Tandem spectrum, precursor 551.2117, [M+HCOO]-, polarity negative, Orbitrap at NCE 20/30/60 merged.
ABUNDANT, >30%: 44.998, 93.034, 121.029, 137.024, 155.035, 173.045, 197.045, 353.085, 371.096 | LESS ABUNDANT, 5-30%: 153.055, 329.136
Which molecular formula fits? C26H34O10
Molecule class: 2-arylbenzofuran flavonoids
Metabolite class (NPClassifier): Shikimates and Phenylpropanoids > Lignans > Neolignans
Any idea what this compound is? Icariside E4
Elucidated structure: COc1cc(C2Oc3c(OC)cc(CCCO)cc3C2CO)ccc1OC1OC(C)C(O)C(O)C1O
Anyone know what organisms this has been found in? Acer truncatum, Acer saccharum
